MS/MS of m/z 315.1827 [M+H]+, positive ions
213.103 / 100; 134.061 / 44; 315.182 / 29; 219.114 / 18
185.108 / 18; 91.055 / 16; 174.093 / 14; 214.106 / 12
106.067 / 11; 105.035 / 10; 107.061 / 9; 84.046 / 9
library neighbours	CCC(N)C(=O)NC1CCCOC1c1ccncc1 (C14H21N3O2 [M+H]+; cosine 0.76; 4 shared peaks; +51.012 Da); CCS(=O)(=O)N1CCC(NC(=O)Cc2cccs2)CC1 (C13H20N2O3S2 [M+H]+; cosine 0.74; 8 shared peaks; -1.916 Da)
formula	C17H22N4O2
fragments	219.114 C12H15N2O2+, 213.103 C13H13N2O+, 185.108 C12H13N2+, 134.061 C8H8NO+, 91.055 C7H7+
smiles	Cc1cc(C)n(Cc2ccc(C(=O)NCCCC(N)=O)cc2)n1
name	4-({4-[(3,5-dimethyl-1H-pyrazol-1-yl)methyl]phenyl}formamido)butanamide
instrument	Bruker timsTOF Pro 2
collision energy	stepped 20/40/60 eV
ccs	176.2
